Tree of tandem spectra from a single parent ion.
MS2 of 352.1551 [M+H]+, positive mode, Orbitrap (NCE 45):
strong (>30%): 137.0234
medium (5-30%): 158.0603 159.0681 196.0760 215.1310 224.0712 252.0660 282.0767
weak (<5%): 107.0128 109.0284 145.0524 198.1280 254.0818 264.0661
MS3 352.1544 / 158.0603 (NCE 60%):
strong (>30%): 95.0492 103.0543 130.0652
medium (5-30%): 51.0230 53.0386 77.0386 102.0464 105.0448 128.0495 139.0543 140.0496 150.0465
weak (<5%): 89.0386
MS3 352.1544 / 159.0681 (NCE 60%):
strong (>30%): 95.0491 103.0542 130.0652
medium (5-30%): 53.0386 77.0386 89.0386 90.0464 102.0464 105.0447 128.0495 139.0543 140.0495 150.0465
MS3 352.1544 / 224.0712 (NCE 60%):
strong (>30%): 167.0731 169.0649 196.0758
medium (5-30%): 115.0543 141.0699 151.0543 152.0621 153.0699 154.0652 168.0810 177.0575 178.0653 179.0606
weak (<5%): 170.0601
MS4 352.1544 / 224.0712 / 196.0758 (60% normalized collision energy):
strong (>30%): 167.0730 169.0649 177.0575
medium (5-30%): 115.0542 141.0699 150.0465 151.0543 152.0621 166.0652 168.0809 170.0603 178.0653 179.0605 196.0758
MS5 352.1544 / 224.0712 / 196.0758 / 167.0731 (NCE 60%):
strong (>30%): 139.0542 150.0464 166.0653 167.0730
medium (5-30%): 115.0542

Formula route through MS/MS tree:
C21H22NO4+, minus C11H14O3 gives C10H8NO+
C21H22NO4+, minus C11H13O3 gives C10H9NO+
C21H22NO4+, minus C7H12O2 gives C14H10NO2+, minus CO gives C13H10NO+, minus CHO gives C12H9N+
{"formula": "C21H21NO4", "smiles": "CCCCCN1C(=O)C2(COc3cc4c(cc32)OCO4)c2ccccc21"}
